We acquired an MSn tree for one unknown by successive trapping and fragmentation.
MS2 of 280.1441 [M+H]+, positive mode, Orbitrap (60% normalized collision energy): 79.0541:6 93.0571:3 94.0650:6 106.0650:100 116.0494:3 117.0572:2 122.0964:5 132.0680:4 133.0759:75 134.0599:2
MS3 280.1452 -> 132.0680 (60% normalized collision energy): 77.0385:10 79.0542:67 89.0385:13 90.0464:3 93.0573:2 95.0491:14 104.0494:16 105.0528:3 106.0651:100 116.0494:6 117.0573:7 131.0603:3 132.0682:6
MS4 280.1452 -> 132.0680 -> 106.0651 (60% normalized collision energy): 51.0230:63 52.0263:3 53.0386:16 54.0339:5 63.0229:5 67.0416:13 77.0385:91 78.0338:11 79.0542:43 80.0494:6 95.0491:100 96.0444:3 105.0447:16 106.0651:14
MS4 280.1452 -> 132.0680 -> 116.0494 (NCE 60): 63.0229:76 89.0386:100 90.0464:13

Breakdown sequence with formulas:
C17H18N3O+ -(C9H10NO)-> C8H8N2+ -(CN)-> C7H8N+
C17H18N3O+ -(C9H10NO)-> C8H8N2+ -(H2N)-> C8H6N+
FORMULA	C17H17N3O
SMILES	CCc1ccc(NC(=O)Nc2c[nH]c3ccccc23)cc1
